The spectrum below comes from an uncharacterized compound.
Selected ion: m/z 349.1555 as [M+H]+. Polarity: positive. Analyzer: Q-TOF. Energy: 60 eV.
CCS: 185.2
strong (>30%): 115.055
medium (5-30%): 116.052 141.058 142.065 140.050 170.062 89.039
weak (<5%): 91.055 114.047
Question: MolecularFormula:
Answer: C21H20N2O3
Question: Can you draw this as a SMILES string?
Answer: COc1ccc2c(c1)N(C(=O)c1ccc(C3(C#N)CC3)cc1)CC(C)O2
Question: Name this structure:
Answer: 1-[4-(6-methoxy-2-methyl-3,4-dihydro-2H-1,4-benzoxazine-4-carbonyl)phenyl]cyclopropane-1-carbonitrile
